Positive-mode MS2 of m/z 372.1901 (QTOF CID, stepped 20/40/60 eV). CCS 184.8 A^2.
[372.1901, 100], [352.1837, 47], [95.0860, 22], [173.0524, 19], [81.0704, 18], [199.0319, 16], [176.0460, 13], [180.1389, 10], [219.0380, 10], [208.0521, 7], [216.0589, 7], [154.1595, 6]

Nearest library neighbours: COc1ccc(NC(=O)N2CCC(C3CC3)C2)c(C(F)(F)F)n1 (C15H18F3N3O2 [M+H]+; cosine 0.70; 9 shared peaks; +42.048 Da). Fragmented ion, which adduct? [M+H]+. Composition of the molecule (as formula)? C18H24F3N3O2. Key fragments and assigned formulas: 352.1837 C18H24F2N3O2+; 199.0319 C8H5F2N2O2+; 173.0524 C7H7F2N2O+; 95.0860 C7H11+; 81.0704 C6H9+. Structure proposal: COc1ccc(NC(=O)N2CCCC2C2CCCCC2)c(C(F)(F)F)n1. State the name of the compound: 2-cyclohexyl-N-[6-methoxy-2-(trifluoromethyl)pyridin-3-yl]pyrrolidine-1-carboxamide.
